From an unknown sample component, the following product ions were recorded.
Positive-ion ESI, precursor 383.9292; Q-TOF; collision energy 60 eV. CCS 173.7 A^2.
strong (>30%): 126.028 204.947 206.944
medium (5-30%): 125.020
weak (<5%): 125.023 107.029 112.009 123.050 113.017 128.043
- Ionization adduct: [M+H]+
- Precursor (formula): C10H9BrF2N3O2S2+
- What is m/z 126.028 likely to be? C7H4F2+
- Give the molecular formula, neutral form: C10H8BrF2N3O2S2
- Compound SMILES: NS(=O)(=O)c1cnc(NCc2cc(F)c(F)cc2Br)s1
- Identity: 2-{[(2-bromo-4,5-difluorophenyl)methyl]amino}-1,3-thiazole-5-sulfonamide
